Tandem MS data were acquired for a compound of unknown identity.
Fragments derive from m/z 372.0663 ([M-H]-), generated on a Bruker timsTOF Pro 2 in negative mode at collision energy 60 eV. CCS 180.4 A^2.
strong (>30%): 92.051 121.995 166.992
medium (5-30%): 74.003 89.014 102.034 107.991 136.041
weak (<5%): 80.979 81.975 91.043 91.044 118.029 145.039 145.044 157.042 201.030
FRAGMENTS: 166.992 C6H3N2O2S-; 136.041 C7H6NO2-; 121.995 C5H2N2S-; 102.034 C7H4N-; 92.051 C6H6N-
FORMULA: C17H15N3O5S
RDBE: 12
SMILES: n1(CC(=O)Nc2ccccc2C(=O)OCC)c(-c2cccs2)noc1=O
NAME: ethyl 2-{2-[5-oxo-3-(thiophen-2-yl)-4,5-dihydro-1,2,4-oxadiazol-4-yl]acetamido}benzoate
